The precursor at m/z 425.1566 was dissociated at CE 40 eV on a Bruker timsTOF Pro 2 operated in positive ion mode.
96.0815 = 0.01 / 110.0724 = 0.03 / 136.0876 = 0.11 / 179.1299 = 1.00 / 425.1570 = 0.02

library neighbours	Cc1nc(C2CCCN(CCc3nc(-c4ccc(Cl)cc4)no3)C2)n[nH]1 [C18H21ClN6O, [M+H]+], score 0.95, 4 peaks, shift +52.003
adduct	[M+H]+
formula	C21H21FN6OS
groups	tertiary amine; benzene ring; piperidine; thiophene; pyrimidine; aryl fluoride
smiles	Cc1nc(C2CCCN(Cc3nc4cc(-c5ccc(F)cc5)sc4c(=O)[nH]3)C2)n[nH]1
